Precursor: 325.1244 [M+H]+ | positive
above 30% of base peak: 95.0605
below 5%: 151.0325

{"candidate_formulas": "C17H18F2O4 (-0.6 ppm), C13H17FN6OS (+0.8 ppm), C12H19ClF2N4O2 (+2.0 ppm), C13H25O5PS (+3.4 ppm), C15H18ClFN4O (+5.6 ppm); 58 CHNOPSFCl formulas within 10 ppm", "formula": "C13H17FN6OS", "fragments": "95.0605 C5H7N2+", "smiles": "Cn1nccc1CN1CC(F)CC1CNC(=O)c1cnns1", "instrument": "Bruker timsTOF Pro 2", "collision_energy": "40 eV", "ccs": "171.2"}
